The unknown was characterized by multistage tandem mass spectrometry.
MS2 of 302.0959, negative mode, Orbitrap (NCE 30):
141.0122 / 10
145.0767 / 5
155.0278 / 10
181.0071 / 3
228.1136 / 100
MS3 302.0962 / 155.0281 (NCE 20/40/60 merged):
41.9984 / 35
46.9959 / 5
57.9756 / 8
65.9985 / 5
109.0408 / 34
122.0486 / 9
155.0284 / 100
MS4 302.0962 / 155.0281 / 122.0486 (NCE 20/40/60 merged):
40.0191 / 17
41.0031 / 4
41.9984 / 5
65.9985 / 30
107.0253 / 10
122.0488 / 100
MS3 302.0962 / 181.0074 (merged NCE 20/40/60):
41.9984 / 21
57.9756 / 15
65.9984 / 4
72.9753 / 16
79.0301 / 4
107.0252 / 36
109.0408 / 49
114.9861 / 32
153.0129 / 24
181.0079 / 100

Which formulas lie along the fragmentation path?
C15H16N3O2S-, minus C9H9NO gives C6H7N2OS-, minus HS gives C6H6N2O-
C15H16N3O2S-, minus C8H11N gives C7H5N2O2S-
{"adduct": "[M-H]-", "formula": "C15H17N3O2S", "smiles": "Cc1ccc(C)c(NC(=O)CSc2nc(=O)cc(C)[nH]2)c1"}
